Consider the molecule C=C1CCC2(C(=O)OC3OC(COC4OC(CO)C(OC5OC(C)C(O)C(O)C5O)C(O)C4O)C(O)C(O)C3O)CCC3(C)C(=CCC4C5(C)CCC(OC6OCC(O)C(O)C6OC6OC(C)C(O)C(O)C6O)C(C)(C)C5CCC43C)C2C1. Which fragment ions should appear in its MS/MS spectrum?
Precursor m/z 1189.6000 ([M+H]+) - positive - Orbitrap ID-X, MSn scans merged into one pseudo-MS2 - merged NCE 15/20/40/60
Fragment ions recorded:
71.0490 : 20 = C4H7O+; 83.0489 : 36 = C5H7O+; 85.0281 : 79 = C4H5O2+; 111.0437 : 33 = C6H7O2+; 129.0542 : 68 = C6H9O3+; 147.0648 : 60 = C6H11O4+; 239.0907 : 27; 257.1010 : 25
273.0973 : 43 = C12H17O7+; 279.1078 : 50 = C11H19O8+; 293.1235 : 100 = C12H21O8+; 309.1181 : 52 = C12H21O9+; 423.3279 : 26
